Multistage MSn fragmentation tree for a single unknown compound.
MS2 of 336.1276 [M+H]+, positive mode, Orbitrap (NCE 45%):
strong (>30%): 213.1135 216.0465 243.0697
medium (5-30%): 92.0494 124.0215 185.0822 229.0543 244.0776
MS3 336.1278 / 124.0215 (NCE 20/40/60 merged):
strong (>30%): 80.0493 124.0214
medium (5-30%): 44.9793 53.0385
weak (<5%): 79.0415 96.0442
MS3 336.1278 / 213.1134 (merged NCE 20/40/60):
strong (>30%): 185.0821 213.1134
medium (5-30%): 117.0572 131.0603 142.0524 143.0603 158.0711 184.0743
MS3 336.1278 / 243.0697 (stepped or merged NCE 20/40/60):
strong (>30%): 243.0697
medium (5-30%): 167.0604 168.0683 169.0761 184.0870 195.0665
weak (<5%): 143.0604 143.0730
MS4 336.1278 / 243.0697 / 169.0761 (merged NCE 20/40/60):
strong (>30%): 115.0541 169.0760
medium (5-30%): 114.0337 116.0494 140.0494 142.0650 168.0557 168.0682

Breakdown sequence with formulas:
C18H18N5S+, minus C12H12N4 gives C6H6NS+
C18H18N5S+, minus C6H5NS gives C12H13N4+
C18H18N5S+, minus C6H7N gives C12H11N4S+
Which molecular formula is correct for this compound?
C18H17N5S
Give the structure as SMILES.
n1(CC)c(SCc2cccnc2)nnc1-c1c[nH]c2ccccc12
